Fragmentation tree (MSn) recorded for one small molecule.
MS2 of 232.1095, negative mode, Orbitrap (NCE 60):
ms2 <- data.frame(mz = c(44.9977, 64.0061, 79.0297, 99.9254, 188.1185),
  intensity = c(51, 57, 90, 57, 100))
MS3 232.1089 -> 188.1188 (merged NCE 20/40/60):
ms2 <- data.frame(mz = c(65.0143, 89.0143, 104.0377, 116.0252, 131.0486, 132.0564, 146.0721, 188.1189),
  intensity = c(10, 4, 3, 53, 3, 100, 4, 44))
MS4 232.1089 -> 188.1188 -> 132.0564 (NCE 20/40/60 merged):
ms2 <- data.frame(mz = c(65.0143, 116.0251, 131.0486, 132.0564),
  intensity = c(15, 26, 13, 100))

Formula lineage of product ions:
C12H14N3O2- -(CO2)-> C11H14N3- -(C4H8)-> C7H6N3-
ADDUCT	[M-H]-
FORMULA	C12H15N3O2
SMILES	Cn1nc(C(C)(C)C)c2cc(C(=O)O)cnc21
